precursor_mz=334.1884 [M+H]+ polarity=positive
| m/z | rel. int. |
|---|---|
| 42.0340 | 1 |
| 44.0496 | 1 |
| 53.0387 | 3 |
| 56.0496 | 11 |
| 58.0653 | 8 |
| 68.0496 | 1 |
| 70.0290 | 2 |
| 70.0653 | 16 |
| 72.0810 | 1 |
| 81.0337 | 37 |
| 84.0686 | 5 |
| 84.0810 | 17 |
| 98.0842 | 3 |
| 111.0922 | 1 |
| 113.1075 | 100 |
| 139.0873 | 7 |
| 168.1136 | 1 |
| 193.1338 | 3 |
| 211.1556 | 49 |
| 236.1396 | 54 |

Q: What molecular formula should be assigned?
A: C16H23N5O3
Q: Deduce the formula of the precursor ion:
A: C16H24N5O3+
Q: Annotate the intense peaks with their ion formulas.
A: 236.1396 C12H18N3O2+; 211.1556 C10H19N4O+; 113.1075 C6H13N2+; 84.0810 C5H10N+; 81.0337 C5H5O+; 70.0653 C4H8N+; 58.0653 C3H8N+; 56.0496 C3H6N+
Q: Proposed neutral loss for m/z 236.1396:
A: C4H6N2O
Q: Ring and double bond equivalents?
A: 8
Q: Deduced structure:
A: CCc1noc(C(C)N2CCN(C(=O)NCc3ccco3)CC2)n1
Q: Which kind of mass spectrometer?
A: Orbitrap ID-X
Q: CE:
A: stepped or merged NCE 15/20/60
